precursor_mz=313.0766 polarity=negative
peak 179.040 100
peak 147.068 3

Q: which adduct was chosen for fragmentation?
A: [M-H]-
Q: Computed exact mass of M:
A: 314.0837
Q: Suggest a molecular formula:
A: C15H14N4O2S
Q: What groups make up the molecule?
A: carboxylic acid; thioether; benzene ring; pyrimidine
Q: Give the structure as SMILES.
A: Cc1cc(C)n2nc(SCc3ccccc3C(=O)O)nc2n1
Q: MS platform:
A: Orbitrap ID-X
Q: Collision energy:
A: NCE 15%
